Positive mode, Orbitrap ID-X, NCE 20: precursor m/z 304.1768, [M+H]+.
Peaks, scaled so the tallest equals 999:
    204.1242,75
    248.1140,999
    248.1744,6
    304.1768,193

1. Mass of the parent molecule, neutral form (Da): 303.1695
2. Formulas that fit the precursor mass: C15H21N5O2 (0.0 ppm), C10H22ClN9 (+2.8 ppm), C10H24F3N5S (-3.1 ppm); 9 CHNOPSFCl formulas within 5 ppm
3. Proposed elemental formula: C15H21N5O2
4. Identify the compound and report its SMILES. N1(C(=O)OC(C)(C)C)CCN(c2ncnc3cc[nH]c23)CC1
